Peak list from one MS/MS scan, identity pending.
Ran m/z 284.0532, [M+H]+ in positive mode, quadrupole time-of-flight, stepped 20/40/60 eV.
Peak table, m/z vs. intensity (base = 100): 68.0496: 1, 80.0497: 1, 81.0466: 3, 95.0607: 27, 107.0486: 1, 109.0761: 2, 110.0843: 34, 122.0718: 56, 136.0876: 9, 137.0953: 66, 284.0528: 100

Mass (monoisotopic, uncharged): 283.0449
Q: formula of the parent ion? C11H14N3O2S2+
Which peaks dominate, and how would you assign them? 136.0876 C7H10N3+, 122.0718 C6H8N3+, 95.0607 C5H7N2+
How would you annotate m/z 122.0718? C6H8N3+
Seeing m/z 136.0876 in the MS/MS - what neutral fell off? C4H4O2S2
Candidate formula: C11H13N3O2S2
How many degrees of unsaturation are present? 7
Q: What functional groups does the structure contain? aniline nitrogen; sulfonamide; pyridine; thiophene
Structure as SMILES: CN(C)c1ccc(NS(=O)(=O)c2cccs2)cn1
